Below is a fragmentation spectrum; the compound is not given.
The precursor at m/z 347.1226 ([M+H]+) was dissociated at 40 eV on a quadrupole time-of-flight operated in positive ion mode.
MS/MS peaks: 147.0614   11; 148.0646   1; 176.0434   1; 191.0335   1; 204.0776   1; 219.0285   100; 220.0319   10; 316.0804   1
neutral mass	346.1151
formula	C18H19FN2O2S
smiles	Cc1sc(C(=O)NC2CCC(=O)N(C)C2)cc1-c1ccc(F)cc1
